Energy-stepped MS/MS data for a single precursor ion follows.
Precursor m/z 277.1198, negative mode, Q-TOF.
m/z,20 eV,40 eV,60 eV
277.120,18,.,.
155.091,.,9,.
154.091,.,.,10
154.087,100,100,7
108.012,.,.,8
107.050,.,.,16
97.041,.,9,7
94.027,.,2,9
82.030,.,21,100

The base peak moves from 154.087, C8H12NO2-, at the lowest energy to 82.030, C4H4NO-, at the highest.
- Determine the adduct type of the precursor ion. [M-H]-
- Which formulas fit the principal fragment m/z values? 154.087 C8H12NO2-; 107.050 C7H7O-; 82.030 C4H4NO-
- Neutral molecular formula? C14H18N2O4
- Report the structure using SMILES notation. Cc1cc(CC(=O)N2CCC3(CC2)CC3C(=O)O)no1
- Which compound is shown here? 6-[2-(5-methyl-1,2-oxazol-3-yl)acetyl]-6-azaspiro[2.5]octane-1-carboxylic acid
